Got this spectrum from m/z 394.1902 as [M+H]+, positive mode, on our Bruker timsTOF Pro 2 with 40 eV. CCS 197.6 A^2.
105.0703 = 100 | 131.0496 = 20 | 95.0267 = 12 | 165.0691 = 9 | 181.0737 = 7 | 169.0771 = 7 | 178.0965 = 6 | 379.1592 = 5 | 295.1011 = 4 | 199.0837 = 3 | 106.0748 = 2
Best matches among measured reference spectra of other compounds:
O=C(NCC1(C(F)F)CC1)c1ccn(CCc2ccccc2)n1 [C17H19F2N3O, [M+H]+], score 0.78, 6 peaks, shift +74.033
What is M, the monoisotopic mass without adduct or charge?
393.1801
Which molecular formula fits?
C21H23N5O3
Which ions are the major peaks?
178.0965 C9H12N3O+, 169.0771 C11H9N2+, 105.0703 C8H9+
Which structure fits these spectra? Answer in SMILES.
c1(C(=O)O)cnn(C2CCN(C(=O)c3ccnn3CCc3ccccc3)CC2)c1
